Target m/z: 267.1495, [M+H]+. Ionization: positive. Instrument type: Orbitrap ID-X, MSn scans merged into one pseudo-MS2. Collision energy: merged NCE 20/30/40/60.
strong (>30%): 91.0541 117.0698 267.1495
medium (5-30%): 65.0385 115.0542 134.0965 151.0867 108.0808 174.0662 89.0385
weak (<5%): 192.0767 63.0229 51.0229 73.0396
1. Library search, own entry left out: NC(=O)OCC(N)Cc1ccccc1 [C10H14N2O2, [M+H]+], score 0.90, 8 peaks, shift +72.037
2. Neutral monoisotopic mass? 266.1419
3. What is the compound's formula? C17H18N2O
4. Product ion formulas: 151.0867 C8H11N2O+, 134.0965 C9H12N+, 117.0698 C9H9+, 115.0542 C9H7+, 91.0541 C7H7+
5. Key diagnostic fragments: 91.0541 = benzyl/tropylium
6. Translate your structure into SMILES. O=C(NCc1ccccc1)NC1Cc2ccccc2C1
